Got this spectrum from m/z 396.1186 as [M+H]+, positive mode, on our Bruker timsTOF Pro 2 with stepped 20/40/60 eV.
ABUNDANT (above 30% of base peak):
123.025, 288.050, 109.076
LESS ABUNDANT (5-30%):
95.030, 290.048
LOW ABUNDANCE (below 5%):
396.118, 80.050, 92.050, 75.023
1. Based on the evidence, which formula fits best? C21H18FN3O2S
2. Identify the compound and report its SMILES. O=C(Nc1sc2c(c1C(=O)NCc1cccnc1)CCC2)c1ccccc1F
3. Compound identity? 2-(2-fluorobenzamido)-N-[(pyridin-3-yl)methyl]-4H,5H,6H-cyclopenta[b]thiophene-3-carboxamide
